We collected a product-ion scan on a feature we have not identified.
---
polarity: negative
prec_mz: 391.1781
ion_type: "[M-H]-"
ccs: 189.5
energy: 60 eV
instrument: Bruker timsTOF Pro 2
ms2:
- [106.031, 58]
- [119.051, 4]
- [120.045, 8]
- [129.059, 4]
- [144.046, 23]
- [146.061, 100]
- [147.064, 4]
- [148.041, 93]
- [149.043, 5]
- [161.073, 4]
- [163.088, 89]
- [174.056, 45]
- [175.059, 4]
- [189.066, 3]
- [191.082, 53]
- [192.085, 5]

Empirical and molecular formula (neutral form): C22H24N4O3
Candidate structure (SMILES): CCN(Cc1ccc2[nH]ccc2c1)C(=O)NC(C)c1ccc2c(c1)NC(=O)CO2
